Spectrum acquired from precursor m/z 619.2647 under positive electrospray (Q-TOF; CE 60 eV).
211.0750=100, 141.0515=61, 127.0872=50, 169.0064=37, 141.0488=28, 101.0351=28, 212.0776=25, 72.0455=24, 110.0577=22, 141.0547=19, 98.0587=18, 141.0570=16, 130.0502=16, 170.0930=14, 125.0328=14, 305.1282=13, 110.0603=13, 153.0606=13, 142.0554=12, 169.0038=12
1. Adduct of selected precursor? [2M+H]+
2. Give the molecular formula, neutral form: C15H17F2N3O2
3. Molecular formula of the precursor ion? C30H35F4N6O4+
4. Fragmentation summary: 127.0872 C6H11N2O+, 98.0587 C5H8NO+, 72.0455 C3H6NO+
5. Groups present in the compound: urea; benzene ring; aryl fluoride
6. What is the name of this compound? 1-[1-(3,4-difluorophenyl)ethyl]-3-[(3-ethyl-1,2-oxazol-5-yl)methyl]urea
7. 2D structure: CCc1cc(CNC(=O)NC(C)c2ccc(F)c(F)c2)on1
